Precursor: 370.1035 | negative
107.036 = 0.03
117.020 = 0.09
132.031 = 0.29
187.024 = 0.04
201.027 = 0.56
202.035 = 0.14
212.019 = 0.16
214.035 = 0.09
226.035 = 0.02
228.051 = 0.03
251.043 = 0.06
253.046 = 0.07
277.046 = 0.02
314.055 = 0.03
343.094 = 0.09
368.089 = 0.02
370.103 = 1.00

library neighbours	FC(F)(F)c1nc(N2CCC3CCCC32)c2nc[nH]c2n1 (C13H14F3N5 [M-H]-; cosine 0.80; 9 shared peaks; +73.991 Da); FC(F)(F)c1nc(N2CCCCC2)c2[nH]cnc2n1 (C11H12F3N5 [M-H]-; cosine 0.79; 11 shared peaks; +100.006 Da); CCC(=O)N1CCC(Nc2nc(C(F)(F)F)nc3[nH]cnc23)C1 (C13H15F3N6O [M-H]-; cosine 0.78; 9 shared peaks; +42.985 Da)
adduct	[M-H]-
neutral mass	371.1106
formula	C17H12F3N7
fragments	214.035 C7H3F3N5-, 212.019 C7HF3N5-, 202.035 C6H3F3N5-
groups	benzene ring; imidazole; pyrazole; pyrimidine; trifluoromethyl
smiles	FC(F)(F)c1nc(N2Cc3cnn(-c4ccccc4)c3C2)c2[nH]cnc2n1
instrument	Orbitrap ID-X
collision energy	merged NCE 20/45/60
